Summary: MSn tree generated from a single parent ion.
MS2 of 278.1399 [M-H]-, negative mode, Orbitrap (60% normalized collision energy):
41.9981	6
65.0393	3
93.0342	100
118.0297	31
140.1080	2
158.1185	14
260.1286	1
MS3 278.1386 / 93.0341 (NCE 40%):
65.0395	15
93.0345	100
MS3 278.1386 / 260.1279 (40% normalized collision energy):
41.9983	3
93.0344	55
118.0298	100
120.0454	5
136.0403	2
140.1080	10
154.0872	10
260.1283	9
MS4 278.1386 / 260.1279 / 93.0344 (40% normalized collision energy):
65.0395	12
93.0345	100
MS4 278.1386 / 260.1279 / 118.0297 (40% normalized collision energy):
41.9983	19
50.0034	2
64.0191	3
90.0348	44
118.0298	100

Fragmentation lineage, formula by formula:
C15H20NO4-, minus C9H15NO3 gives C6H5O-
C15H20NO4-, minus H2O gives C15H18NO3-, minus C9H13NO2 gives C6H5O-
C15H20NO4-, minus H2O gives C15H18NO3-, minus C8H14O2 gives C7H4NO-
Question: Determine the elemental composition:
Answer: C15H21NO4
Question: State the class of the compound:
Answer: Benzene and substituted derivatives / Benzoic acids and derivatives
Question: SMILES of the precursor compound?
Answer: O=C(O)CCCCCCCNC(=O)c1ccccc1O
Question: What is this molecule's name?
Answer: Salcaprozic acid
